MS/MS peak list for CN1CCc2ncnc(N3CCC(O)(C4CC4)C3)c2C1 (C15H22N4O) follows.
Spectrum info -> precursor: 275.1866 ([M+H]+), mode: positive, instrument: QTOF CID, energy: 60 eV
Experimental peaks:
148.088	100	C8H10N3+
134.072	84	C7H8N3+
108.069	33	C6H8N2+
107.061	28	C6H7N2+
80.050	27	C5H6N+
146.074	20	C8H8N3+
147.081	20
109.076	17
172.090	16	C10H10N3+
162.103	14	C9H12N3+
136.088	13	C7H10N3+
121.077	12	C7H9N2+
